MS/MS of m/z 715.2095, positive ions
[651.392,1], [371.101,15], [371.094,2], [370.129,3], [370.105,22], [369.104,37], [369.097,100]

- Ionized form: [2M+Na]+
- Exact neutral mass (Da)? 346.1100
- Suggest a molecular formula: C16H18N4O3S
- Give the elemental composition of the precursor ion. C32H36N8NaO6S2+
- Which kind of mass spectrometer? Bruker timsTOF Pro 2
- Energy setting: 20 eV
- Collision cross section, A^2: 266.7
